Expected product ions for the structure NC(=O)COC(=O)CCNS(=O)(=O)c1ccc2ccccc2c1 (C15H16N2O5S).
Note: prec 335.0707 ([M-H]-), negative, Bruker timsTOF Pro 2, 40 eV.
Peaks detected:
+++ [above 30% of base peak]: 206.028 [C10H8NO2S-] 142.066 74.025 [C2H4NO2-]
+ [below 5%]: 128.035 [C5H6NO3-] 116.035 [C4H6NO3-]
